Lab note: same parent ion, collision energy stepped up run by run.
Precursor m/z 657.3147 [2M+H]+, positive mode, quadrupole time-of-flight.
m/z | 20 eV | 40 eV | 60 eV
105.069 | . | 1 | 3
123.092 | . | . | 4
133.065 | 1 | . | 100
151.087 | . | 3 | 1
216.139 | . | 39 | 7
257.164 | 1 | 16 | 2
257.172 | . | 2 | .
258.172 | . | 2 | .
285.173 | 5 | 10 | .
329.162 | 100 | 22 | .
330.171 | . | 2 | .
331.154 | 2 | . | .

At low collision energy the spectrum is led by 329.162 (C17H21N4O3+); at high energy, 133.065 (C9H9O+) takes over.
{"formula": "C17H20N4O3", "smiles": "Cc1ccc(C(=O)N2CCCC(n3cc(C(=O)O)nn3)C2)cc1C"}
